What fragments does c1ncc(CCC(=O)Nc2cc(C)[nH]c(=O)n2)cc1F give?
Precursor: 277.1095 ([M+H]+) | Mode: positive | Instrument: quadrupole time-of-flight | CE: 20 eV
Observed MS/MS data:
[124.0562,5] C7H7FN+|[126.0669,100]|[152.0512,37] C8H7FNO+|[277.1099,14] C13H14FN4O2+
CCS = 157.1
